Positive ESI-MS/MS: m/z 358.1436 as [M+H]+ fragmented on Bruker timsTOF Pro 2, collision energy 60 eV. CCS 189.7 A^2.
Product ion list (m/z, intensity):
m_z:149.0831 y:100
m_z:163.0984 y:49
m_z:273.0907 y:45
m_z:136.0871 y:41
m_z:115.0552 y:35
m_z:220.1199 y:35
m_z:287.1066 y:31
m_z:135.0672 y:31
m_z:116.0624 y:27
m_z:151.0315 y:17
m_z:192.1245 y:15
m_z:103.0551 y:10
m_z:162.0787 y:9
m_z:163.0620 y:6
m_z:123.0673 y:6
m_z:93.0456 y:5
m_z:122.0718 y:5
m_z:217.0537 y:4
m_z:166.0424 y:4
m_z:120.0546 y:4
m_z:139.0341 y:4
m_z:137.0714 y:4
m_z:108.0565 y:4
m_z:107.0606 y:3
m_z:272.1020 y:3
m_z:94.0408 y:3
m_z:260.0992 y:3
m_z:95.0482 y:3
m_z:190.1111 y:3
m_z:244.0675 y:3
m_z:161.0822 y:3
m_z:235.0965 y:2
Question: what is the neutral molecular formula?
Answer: C18H20ClN5O
Question: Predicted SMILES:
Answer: CN1CCN(c2cc(N3CCc4cccc(Cl)c4C3)ncn2)CC1=O
